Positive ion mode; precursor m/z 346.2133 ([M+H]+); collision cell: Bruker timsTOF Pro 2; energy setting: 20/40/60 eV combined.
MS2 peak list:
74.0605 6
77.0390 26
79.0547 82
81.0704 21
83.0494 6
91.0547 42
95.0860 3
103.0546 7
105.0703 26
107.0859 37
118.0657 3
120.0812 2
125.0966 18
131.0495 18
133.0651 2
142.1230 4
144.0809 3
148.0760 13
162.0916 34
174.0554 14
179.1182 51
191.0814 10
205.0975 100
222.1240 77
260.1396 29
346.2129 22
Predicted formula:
C19H27N3O3
Inferred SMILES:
CNC(=O)c1cccc(CCNC(=O)NC2CCOC(C3CC3)C2)c1
